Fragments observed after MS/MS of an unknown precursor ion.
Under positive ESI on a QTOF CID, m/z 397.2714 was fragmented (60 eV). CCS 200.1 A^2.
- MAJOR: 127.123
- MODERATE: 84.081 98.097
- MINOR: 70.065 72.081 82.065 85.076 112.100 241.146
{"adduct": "[M+H]+", "formula": "C22H32N6O", "smiles": "CC1(C)Cc2c(cnn2-c2ccncc2)CN(C(=O)C(C)(C)N2CCNCC2)C1"}
